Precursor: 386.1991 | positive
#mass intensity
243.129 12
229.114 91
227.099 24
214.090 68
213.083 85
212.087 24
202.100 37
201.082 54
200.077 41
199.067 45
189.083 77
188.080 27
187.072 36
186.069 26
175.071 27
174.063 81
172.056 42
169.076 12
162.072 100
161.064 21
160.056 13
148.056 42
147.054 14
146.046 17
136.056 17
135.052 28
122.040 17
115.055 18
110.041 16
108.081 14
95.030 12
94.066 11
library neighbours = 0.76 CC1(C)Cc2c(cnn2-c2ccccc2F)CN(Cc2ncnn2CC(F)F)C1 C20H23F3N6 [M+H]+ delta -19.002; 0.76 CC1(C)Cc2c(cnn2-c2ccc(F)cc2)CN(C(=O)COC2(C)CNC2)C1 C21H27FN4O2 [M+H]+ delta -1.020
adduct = [M+H]+
candidate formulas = C20H24FN5O2 (+1.1 ppm), C12H28FN7O4S (+2.8 ppm), C12H31N7O3S2 (-3.0 ppm), C13H29FN5O5P (+7.2 ppm); 58 CHNOPSFCl formulas within 10 ppm
formula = C20H24FN5O2
fragments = 229.114 C14H14FN2+, 214.090 C13H11FN2+, 213.083 C13H10FN2+, 201.082 C12H10FN2+, 189.083 C11H10FN2+
smiles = COCc1noc(CN2Cc3cnn(-c4ccc(F)cc4)c3CC(C)(C)C2)n1
instrument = Bruker timsTOF Pro 2
collision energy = 60 eV
ccs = 194.6
